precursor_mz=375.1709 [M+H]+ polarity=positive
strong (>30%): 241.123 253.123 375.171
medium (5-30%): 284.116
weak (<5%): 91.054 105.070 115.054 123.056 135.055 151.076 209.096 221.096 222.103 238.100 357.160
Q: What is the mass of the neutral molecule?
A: 374.1630
Q: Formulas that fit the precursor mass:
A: C23H22N2O3 (+1.6 ppm), C14H30O9S (+6.9 ppm), C14H29F2N2O3PS (+8.5 ppm), C15H29F3N2OS2 (-9.9 ppm); 93 CHNOPSFCl formulas within 10 ppm
Q: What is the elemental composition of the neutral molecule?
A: C23H22N2O3
Q: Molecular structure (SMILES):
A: COc1cc2c(cc1OC)C(c1ccccc1)N(C(=O)c1ccccn1)CC2
Q: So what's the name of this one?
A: 6,7-dimethoxy-1-phenyl-2-(pyridine-2-carbonyl)-1,2,3,4-tetrahydroisoquinoline
Q: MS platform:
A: Bruker timsTOF Pro 2
Q: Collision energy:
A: 20 eV
Q: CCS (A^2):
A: 194.1
